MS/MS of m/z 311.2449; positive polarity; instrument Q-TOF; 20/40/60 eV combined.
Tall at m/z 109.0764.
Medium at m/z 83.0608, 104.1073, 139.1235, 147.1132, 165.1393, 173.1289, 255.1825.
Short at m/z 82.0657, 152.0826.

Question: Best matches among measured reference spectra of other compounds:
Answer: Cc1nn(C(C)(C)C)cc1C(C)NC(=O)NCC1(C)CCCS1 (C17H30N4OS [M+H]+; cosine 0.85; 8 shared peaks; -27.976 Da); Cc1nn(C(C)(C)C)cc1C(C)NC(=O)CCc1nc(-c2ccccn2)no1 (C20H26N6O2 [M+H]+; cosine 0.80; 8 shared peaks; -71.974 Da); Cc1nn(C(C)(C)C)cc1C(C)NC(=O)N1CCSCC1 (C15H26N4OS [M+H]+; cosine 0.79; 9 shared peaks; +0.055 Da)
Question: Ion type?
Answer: [M+H]+
Question: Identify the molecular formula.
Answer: C16H30N4O2
Question: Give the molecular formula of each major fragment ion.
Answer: 139.1235 C8H15N2+; 109.0764 C6H9N2+; 83.0608 C4H7N2+
Question: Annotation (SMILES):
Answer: Cc1nn(C(C)(C)C)cc1C(C)NC(=O)NC(CO)C(C)C
